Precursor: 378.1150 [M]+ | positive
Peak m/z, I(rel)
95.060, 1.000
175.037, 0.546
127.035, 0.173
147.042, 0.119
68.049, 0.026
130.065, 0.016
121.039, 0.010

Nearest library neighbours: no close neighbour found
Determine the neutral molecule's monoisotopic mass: 378.1150
Possible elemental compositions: C15H21F3N4S2 (-1.1 ppm), C20H18N4O2S (+1.3 ppm), C9H21ClF2N8O2S (-2.5 ppm), C11H25Cl2FN6OS (-4.3 ppm), C13H21F3O9 (+4.7 ppm); 69 CHNOPSFCl formulas within 5 ppm
Which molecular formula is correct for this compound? C20H18N4O2S
Identify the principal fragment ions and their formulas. 95.060 C5H7N2+
Number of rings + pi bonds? 14
MS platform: Orbitrap ID-X
Collision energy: NCE 60%
